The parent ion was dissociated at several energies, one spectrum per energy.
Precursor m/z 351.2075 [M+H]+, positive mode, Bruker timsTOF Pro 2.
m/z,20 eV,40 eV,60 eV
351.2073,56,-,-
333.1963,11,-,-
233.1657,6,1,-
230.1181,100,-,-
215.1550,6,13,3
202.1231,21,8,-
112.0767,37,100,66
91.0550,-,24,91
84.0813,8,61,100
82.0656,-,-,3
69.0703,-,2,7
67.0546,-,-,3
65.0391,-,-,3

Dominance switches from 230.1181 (C14H16NO2+) to 84.0813 (C5H10N+) across the collision energy range.
{"fragments": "333.1963 C22H25N2O+; 230.1181 C14H16NO2+; 215.1550 C14H19N2+; 202.1231 C13H16NO+; 112.0767 C6H10NO+; 91.0550 C7H7+; 84.0813 C5H10N+", "formula": "C22H26N2O2", "smiles": "Cc1ccc(C)c(NC(=O)C2CCCN(C(=O)Cc3ccccc3)C2)c1", "name": "N-(2,5-dimethylphenyl)-1-(2-phenylacetyl)piperidine-3-carboxamide"}
